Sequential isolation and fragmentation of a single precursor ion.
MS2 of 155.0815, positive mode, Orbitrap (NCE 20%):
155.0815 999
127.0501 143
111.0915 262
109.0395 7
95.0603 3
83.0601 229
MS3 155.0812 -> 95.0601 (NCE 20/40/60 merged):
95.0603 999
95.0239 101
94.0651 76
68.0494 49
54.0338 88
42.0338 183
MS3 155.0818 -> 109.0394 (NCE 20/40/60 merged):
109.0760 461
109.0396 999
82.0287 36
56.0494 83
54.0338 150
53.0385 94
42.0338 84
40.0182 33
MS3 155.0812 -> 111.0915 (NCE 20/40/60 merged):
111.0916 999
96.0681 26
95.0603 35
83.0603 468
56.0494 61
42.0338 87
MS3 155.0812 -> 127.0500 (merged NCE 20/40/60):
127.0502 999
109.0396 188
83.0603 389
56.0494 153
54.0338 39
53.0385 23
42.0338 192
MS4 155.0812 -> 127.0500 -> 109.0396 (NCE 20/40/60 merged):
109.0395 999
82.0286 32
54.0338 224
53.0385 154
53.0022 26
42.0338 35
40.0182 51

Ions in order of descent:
C7H11N2O2+ -(C2H4O2)-> C5H7N2+
C7H11N2O2+ -(C2H6O)-> C5H5N2O+
C7H11N2O2+ -(CO2)-> C6H11N2+
C7H11N2O2+ -(C2H4)-> C5H7N2O2+ -(H2O)-> C5H5N2O+
{"adduct": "[M+H]+", "formula": "C7H10N2O2", "smiles": "CCn1ncc(C(=O)O)c1C"}
